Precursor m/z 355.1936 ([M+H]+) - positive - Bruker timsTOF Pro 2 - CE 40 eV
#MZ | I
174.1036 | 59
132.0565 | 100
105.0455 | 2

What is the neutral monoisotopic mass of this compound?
354.1856
Formula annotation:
C20H23FN4O
Translate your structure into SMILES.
CC(C)n1ncc2cc(CN3CCC(Oc4cccc(F)c4)C3)cnc21
